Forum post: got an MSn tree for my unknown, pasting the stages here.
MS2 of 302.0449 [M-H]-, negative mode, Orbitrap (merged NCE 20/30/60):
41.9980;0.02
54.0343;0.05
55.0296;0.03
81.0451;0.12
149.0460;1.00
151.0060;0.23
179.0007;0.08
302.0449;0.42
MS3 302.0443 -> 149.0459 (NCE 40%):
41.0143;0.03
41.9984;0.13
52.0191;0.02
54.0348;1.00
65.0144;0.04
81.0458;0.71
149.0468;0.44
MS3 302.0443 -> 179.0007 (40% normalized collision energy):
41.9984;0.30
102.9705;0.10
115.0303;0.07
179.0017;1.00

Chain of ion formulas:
C13H9ClN5O2- -(C5H5N3O)-> C8H4ClN2O-
Formula: C13H10ClN5O2
Smiles: c1cnn(C)c1C(=O)Nc1nnc(-c2ccccc2Cl)o1
